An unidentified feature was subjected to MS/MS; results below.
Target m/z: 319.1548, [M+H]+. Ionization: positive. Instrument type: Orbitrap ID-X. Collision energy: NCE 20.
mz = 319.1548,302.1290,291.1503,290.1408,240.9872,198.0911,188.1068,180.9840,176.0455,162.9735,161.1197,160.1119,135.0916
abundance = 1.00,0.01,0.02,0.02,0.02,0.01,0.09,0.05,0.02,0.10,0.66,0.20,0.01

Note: [M+H]+ assumed; M = 319.1548 - 1.0073 = 318.1475 Da.
Q: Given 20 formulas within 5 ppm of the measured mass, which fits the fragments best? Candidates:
C9H16F2N10O -0.4 ppm, 82%
C19H18N4O -1.7 ppm, 83%
C9H24FN4O5P +2.2 ppm, 78%
C11H20ClFN8 -2.6 ppm, 83%
Candidate C19H18N4O preferred (-1.7 ppm, RDBE 13); candidates such as C11H20ClFN8 achieve the same coverage only with more heteroatom kinds.
MS2 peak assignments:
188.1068 C12H14NO+, loss of C7H5N3
161.1197 C11H15N+, loss of C8H4N3O
160.1119 C11H14N+, loss of C8H5N3O
Substructure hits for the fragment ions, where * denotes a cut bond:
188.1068 *C(=O)N1CCCc2cc(C)cc(C)c21
161.1197 *N1CCCc2cc(C)cc(C)c21
160.1119 *N1CCCc2cc(C)cc(C)c21
Annotation: C1CCc2cc(C)cc(C)c2N1C(=O)c1nnc2ccccc2n1, C19H18N4O
